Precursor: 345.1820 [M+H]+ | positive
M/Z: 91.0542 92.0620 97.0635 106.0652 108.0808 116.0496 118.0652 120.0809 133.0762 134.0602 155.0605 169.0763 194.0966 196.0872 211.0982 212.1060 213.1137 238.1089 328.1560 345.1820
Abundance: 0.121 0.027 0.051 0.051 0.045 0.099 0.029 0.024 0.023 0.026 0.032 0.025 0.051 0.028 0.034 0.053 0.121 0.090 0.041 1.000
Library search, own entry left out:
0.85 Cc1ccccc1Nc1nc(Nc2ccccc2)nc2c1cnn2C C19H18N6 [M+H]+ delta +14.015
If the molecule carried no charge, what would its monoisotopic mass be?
344.1749
Give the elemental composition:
C20H20N6
Major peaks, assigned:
238.1089 C13H12N5+, 106.0652 C7H8N+, 91.0542 C7H7+
Elucidated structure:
Cc1ccc(Nc2nc(Nc3ccccc3C)c3cnn(C)c3n2)cc1
Which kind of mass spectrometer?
Orbitrap ID-X
Which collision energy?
NCE 20/60 merged
